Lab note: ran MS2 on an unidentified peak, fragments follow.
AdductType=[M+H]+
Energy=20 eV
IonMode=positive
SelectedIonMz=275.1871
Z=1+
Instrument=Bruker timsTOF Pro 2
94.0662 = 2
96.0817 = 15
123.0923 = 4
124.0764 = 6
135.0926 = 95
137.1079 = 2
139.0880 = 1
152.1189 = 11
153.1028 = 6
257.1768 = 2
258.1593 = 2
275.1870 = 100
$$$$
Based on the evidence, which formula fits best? C15H22N4O. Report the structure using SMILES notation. Cn1nc(C2CC2)cc1CNC(=O)C12CCC1CNC2.
